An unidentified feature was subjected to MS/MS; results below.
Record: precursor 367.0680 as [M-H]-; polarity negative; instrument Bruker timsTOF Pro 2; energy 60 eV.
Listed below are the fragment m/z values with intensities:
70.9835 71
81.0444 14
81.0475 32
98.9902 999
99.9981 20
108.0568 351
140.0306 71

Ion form [M-H]-; neutral M computed as 367.0680 + 1.0073 = 368.0753.
Formula: C15H14F2N4O3S, -0.5 ppm, RDBE 10 (one of 162 candidates at 10 ppm).
How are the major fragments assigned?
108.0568 C5H6N3-, loss of C10H7F2NO3S
70.9835 C2HNS-, loss of C13H12F2N3O3
Cleavage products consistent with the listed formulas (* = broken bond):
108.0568 *c1nncn1C1CC1
The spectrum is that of N-{2-[(4-cyclopropyl-4H-1,2,4-triazol-3-yl)sulfanyl]acetyl}-4-(difluoromethoxy)benzamide, C15H14F2N4O3S, SMILES O=C(CSc1nncn1C1CC1)NC(=O)c1ccc(OC(F)F)cc1.
